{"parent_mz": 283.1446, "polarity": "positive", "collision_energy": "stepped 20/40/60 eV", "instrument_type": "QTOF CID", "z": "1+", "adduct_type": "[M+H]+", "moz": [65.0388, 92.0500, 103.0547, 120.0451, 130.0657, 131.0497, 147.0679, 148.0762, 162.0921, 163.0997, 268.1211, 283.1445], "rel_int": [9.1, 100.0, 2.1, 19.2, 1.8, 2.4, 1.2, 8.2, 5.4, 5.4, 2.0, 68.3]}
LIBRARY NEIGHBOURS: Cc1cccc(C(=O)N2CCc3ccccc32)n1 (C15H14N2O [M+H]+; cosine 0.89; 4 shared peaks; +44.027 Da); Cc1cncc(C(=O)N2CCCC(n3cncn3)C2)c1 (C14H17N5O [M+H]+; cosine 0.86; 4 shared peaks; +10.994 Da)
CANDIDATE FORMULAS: C17H18N2O2 (+1.8 ppm), C12H18F4N2O (+6.4 ppm), C10H15FN8O (+7.2 ppm); 22 CHNOPSFCl formulas within 10 ppm
FORMULA: C17H18N2O2
NAME: 8-methoxy-1-(6-methylpyridine-2-carbonyl)-1,2,3,4-tetrahydroquinoline
SMILES: COc1cccc2c1N(C(=O)c1cccc(C)n1)CCC2
